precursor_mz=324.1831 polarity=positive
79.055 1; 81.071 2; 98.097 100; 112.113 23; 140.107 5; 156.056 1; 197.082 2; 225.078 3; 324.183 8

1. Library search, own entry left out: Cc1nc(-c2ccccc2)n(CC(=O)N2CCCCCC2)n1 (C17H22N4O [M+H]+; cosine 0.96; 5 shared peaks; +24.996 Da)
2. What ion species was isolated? [M+H]+
3. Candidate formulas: C18H21N5O (+3.8 ppm), C15H25N5OS (-6.7 ppm), C15H27F2NO2S (+8.6 ppm); 20 CHNOPSFCl formulas within 10 ppm
4. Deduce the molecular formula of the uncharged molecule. C18H21N5O
5. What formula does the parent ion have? C18H22N5O+
6. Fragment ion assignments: 140.107 C8H14NO+; 112.113 C7H14N+; 98.097 C6H12N+
7. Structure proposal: Cc1nnc(-c2cccc(C#N)c2)n1CC(=O)N1CCCCCC1
8. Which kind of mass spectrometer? Bruker timsTOF Pro 2
9. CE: 40 eV
